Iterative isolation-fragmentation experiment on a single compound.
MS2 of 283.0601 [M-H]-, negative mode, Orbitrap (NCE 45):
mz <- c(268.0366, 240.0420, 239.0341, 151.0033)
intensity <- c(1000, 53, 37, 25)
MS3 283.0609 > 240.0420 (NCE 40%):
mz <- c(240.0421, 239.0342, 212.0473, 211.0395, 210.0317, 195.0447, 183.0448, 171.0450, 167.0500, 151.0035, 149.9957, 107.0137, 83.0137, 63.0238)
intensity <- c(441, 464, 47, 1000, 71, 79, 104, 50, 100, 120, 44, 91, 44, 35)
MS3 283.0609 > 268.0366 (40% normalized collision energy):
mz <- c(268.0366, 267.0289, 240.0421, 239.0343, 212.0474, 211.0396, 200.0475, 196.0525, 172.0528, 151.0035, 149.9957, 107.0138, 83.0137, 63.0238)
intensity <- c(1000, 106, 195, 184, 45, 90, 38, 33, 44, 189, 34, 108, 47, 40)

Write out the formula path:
C16H11O5- -(C2H3O)-> C14H8O4-
C16H11O5- -(CH3)-> C15H8O5-
- Which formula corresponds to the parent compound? C16H12O5
- Assigned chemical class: Phenylpropanoids and polyketides > Flavonoids > O-methylated flavonoids
- Give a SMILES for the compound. O(C)c1ccc(-c2cc(=O)c3c(O)cc(O)cc3o2)cc1
- Identity: acacetin
- Isolated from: Ginkgo biloba, Carthamus tinctorius, Volkameria inermis, Salvia yosgadensis and others
